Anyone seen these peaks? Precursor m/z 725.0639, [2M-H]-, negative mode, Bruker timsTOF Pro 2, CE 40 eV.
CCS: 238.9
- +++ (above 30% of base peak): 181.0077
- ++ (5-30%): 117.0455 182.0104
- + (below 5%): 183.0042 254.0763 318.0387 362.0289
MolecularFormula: C15H13N3O4S2. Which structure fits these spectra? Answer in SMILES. Cc1ncc(S(=O)(=O)N2CCc3sccc3C2C(=O)O)cc1C#N.
